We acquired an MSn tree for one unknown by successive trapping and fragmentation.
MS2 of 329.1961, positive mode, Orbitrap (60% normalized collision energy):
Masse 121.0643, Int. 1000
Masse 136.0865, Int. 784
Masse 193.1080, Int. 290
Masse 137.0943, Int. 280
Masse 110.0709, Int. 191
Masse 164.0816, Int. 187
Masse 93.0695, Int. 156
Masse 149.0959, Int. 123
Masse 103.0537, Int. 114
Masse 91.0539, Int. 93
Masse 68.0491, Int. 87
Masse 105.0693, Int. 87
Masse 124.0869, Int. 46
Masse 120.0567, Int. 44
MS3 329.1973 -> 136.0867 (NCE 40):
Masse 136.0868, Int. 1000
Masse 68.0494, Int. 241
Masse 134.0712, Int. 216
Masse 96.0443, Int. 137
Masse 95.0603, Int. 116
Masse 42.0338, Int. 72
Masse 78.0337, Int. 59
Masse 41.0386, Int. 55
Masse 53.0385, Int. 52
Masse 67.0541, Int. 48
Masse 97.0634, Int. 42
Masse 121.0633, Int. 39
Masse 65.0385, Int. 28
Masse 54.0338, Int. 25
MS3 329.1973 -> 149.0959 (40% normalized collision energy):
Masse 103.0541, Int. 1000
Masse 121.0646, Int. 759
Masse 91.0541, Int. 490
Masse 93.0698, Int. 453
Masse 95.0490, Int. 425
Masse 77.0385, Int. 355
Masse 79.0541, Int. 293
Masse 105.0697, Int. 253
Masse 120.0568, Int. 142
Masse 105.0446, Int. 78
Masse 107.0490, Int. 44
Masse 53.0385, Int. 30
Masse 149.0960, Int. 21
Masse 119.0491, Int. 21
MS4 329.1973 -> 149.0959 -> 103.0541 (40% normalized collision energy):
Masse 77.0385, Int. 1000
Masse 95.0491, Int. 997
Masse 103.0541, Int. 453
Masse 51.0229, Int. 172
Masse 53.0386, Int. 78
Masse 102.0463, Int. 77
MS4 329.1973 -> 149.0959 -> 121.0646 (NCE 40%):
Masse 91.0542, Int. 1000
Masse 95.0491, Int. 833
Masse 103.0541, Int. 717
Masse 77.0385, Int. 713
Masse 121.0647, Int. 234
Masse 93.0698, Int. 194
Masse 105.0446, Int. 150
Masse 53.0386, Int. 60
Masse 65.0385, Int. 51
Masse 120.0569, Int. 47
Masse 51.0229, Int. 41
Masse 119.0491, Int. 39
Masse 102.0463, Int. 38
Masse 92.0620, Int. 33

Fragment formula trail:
C18H25N4O2+ -(C11H15NO2)-> C7H10N3+
C18H25N4O2+ -(C8H12N4O)-> C10H13O+ -(C2H6O)-> C8H7+
C18H25N4O2+ -(C8H12N4O)-> C10H13O+ -(C2H4)-> C8H9O+
Adduct: [M+H]+
Formula: C18H24N4O2
Smiles: CCOc1ccccc1CCNC(=O)C1CCc2nc(C)nn2C1
